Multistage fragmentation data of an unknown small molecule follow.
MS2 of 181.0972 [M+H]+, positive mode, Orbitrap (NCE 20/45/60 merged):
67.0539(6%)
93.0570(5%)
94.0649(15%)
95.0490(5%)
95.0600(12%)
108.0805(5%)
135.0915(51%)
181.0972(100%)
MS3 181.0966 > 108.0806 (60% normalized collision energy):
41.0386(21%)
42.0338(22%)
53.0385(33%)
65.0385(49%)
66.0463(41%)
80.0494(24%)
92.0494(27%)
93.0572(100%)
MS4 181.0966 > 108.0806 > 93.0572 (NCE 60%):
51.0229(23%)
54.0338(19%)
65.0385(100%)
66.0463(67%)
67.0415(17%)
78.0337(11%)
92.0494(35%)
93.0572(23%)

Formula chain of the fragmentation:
C9H13N2O2+ -(C2H3NO2)-> C7H10N+ -(CH3)-> C6H7N+
Composition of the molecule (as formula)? C9H12N2O2. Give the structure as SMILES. Cn1ncc2c1CC(C(=O)O)CC2.
